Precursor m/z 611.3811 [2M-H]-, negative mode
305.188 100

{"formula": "C17H26N2O3", "fragments": "305.188 C17H25N2O3-", "instrument": "Bruker timsTOF Pro 2", "collision_energy": "20 eV", "ccs": "245.2"}
